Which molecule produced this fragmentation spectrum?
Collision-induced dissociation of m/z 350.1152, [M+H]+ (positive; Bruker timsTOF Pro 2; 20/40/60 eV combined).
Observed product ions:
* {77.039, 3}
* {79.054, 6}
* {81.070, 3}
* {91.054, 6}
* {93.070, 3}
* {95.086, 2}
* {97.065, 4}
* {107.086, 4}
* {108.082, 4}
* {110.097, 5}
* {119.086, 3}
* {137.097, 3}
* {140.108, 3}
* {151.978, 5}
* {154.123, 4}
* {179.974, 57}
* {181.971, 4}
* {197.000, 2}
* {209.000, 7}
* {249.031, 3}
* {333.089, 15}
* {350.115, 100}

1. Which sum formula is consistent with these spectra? C14H18F3N3O2S
2. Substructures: amide, primary amine, pyrrolidine, thiazole, trifluoromethyl
3. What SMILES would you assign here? NCC1CN(C(=O)c2csc(C(F)(F)F)n2)CC12CCOCC2
